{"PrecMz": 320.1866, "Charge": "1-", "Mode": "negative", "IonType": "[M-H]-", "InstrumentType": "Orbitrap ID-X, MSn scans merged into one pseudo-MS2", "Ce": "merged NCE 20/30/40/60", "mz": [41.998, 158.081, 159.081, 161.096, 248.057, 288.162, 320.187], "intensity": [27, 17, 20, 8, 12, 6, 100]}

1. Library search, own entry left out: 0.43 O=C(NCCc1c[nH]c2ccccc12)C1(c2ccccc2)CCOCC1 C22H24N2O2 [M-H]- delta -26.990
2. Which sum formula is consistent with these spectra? C18H27NO4
3. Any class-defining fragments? 41.998 = cyanate
4. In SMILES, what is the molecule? C1CC(C(=O)NCC(C)(O)CCOC)(c2ccccc2)CCO1
